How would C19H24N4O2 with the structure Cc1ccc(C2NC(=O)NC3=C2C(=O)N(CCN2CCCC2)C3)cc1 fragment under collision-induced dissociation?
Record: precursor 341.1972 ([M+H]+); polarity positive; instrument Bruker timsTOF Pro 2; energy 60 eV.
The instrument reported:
227.119	100	C14H15N2O+
225.103	21	C14H13N2O+
199.124	23	C13H15N2+
183.094	17	C12H11N2+
182.092	23	C8H12N3O2+
171.095	14
167.075	22	C12H9N+
157.090	34	C11H11N+
156.082	47	C11H10N+
145.066	75
142.075	14
129.071	57	C10H9+
128.063	24	C10H8+
117.071	34
115.055	31
98.097	17	C6H12N+
91.055	17	C7H7+
CCS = 185.8
